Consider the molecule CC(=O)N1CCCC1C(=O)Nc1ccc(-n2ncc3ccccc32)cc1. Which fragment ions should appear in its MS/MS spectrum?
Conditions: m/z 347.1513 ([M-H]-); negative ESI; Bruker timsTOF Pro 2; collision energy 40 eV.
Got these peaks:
<mz_array>208.0877 305.1407 102.0356 105.0457</mz_array>
<intensity_array>100 64 10 4</intensity_array>
CCS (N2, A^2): 194.0
